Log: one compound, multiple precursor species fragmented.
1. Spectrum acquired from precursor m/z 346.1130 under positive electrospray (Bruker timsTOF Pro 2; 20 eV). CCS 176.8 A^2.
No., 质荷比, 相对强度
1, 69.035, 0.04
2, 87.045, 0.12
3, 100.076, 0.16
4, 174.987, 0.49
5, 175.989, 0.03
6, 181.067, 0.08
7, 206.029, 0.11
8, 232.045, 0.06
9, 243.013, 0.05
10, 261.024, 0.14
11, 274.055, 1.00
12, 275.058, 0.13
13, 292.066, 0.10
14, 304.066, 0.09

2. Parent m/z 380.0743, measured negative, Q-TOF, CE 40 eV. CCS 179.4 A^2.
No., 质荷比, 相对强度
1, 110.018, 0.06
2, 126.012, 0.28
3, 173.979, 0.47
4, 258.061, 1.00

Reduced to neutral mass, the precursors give 345.1057 from 346.1130 as [M+H]+; 345.1049 from 380.0743 as [M+Cl]-.
- From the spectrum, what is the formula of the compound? C15H20FNO5S
- Which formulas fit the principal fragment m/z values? from the [M+Cl]- precursor, 258.061 C11H13FNO3S-
- Tentative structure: CN(C1CCC1)S(=O)(=O)c1ccc(OCCCC(=O)O)c(F)c1
- Compound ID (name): 4-{4-[cyclobutyl(methyl)sulfamoyl]-2-fluorophenoxy}butanoic acid
